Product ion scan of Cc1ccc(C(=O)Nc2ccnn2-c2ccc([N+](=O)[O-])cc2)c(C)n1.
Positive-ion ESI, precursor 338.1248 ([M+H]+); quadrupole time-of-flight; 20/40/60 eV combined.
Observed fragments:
77.0389 83 C6H5+
79.0547 87 C6H7+
106.0656 580 C7H8N+
134.0607 514 C8H8NO+
159.0796 50
205.0730 34 C9H9N4O2+
292.1315 27 C17H16N4O+
338.1254 999 C17H16N5O3+
CCS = 174.6
